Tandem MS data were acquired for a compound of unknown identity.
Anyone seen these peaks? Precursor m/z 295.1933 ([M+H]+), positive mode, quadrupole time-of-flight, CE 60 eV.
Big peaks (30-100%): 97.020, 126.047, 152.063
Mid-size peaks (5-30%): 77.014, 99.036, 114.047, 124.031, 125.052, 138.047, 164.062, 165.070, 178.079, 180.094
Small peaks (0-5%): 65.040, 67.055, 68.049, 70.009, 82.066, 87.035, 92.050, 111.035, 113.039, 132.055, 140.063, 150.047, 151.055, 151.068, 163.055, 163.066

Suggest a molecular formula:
C15H23FN4O
Annotation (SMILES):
CC1CN(CC2CCCN2c2ncc(F)cn2)CC(C)O1
